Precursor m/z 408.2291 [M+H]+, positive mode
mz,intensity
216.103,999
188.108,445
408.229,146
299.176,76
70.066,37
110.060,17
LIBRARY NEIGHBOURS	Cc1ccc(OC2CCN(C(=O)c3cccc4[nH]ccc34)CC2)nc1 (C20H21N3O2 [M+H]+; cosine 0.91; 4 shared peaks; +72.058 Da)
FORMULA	C24H29N3O3
PRECURSOR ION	C24H30N3O3+
SMILES	Cc1cccnc1OC1CCN(C(=O)C2CCCN2C(=O)Cc2ccccc2)CC1
INSTRUMENT	Bruker timsTOF Pro 2
COLLISION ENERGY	20 eV
CCS	191.9
